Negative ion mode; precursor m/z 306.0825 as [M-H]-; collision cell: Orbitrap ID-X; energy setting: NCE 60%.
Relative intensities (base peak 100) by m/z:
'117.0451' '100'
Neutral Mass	307.0892
Formula	C16H13N5S
Fragments	117.0451 C7H5N2-
Groups	aniline nitrogen; benzene ring; imidazole
Smiles	c1ccc(Nc2nnc(Cn3cnc4ccccc43)s2)cc1
